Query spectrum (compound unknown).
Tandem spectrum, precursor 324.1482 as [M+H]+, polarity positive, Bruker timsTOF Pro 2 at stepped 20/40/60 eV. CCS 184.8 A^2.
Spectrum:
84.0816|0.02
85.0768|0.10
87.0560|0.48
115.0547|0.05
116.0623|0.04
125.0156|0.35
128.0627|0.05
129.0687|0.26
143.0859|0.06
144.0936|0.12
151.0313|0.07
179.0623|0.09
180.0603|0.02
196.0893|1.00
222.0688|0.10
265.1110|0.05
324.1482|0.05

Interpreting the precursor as [M+H]+ gives M = 324.1482 - 1.0073, i.e. 323.1409 Da.
Of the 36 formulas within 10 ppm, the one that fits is C16H22ClN3O2 (+2.7 ppm, RDBE 7).
The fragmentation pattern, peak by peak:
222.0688 C12H13ClNO+, loss of C4H10N2O
196.0893 C11H15ClN+, loss of C5H8N2O2
179.0623 C11H12Cl+, loss of C5H11N3O2
151.0313 C9H8Cl+, loss of C7H15N3O2
144.0936 C11H12+, loss of C5H11ClN3O2
129.0687 C10H9+, loss of C6H14ClN3O2
125.0156 C7H6Cl+, loss of C9H17N3O2; chlorobenzyl
87.0560 C3H7N2O+, loss of C13H16ClNO
85.0768 C4H9N2+, loss of C12H14ClNO2
Give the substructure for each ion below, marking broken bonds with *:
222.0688 *C(=O)N1CCC(c2ccc(Cl)cc2)CC1
196.0893 *N1CCC(c2ccc(Cl)cc2)CC1
179.0623 *CCC(CC*)c1ccc(Cl)cc1
125.0156 *C(*)c1ccc(Cl)cc1
Candidate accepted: CC(=O)NCCNC(=O)N1CCC(c2ccc(Cl)cc2)CC1, C16H22ClN3O2.
